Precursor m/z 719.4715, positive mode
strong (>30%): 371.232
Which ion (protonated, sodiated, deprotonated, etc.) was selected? [2M+Na]+. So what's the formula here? C20H32N2O3. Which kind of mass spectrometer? Bruker timsTOF Pro 2. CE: 20/40/60 eV combined. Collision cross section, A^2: 283.2.
